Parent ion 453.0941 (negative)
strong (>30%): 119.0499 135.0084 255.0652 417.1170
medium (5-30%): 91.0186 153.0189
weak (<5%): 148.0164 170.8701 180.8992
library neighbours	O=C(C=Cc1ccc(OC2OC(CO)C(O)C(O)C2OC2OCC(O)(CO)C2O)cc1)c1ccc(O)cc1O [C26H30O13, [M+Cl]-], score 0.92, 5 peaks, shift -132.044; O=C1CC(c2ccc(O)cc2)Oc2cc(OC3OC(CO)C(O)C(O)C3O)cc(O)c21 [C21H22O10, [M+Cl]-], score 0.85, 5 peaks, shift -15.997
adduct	[M+Cl]-
candidate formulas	C10H24ClFN10OS2 (-0.4 ppm), C13H26N2O11S (-2.5 ppm), C21H22O9 (-4.0 ppm); 109 CHNOPSFCl formulas within 5 ppm
formula	C21H22O9
precursor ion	C21H22ClO9-
class	Flavonoids / Flavonoid glycosides
np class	Shikimates and Phenylpropanoids > Flavonoids > Flavanones
groups	ketone; phenol; alcohol; glycoside; benzene ring
smiles	O=C1CC(c2ccc(OC3OC(CO)C(O)C(O)C3O)cc2)Oc2cc(O)ccc21
name	Liquiritin
instrument	Orbitrap ID-X, MSn scans merged into one pseudo-MS2
collision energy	merged NCE 15/20/40/60
